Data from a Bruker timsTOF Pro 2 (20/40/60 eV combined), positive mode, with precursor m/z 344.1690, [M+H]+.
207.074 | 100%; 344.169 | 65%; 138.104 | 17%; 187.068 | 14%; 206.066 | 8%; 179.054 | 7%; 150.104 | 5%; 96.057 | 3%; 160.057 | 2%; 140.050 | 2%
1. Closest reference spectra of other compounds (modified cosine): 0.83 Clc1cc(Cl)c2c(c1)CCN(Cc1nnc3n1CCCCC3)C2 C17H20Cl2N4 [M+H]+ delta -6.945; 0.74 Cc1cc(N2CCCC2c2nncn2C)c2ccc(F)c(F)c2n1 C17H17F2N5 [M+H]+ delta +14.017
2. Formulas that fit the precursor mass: C13H25N7S2 (+1.3 ppm), C18H19F2N5 (+2.5 ppm), C16H29Cl2F2N (-8.1 ppm), C11H24F2N5O3P (+9.4 ppm); 43 CHNOPSFCl formulas within 10 ppm
3. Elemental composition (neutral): C18H19F2N5
4. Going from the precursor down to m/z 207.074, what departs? C7H11N3
5. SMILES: Cc1cc(NCc2nnc3n2CCCCC3)c2ccc(F)c(F)c2n1
